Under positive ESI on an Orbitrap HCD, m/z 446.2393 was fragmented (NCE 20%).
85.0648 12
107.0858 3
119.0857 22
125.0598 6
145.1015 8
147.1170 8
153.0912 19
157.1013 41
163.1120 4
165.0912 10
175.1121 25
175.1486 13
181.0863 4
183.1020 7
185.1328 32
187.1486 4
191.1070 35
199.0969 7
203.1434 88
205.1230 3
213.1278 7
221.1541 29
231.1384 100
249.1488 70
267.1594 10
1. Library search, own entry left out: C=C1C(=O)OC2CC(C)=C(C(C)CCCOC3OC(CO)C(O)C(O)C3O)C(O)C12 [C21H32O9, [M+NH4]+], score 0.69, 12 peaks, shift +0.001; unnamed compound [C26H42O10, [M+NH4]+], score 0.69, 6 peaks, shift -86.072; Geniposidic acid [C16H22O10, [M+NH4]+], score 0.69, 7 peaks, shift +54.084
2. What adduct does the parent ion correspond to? [M+NH4]+
3. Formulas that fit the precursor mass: C21H36Cl2F2O2 (-1.3 ppm), C24H35Cl2FO (+1.3 ppm), C21H32O9 (+2.0 ppm), C23H32N4S2 (-3.2 ppm), C15H33N4O8P (+4.4 ppm); 58 CHNOPSFCl formulas within 5 ppm
4. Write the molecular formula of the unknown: C21H32O9
5. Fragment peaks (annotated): 249.1488 C15H21O3+, 231.1384 C15H19O2+, 203.1434 C14H19O+
6. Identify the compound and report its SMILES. C=CC1(C)CC(O)C2C(C)C(=O)OC2C1C(C)=COC1OC(CO)C(O)C(O)C1O
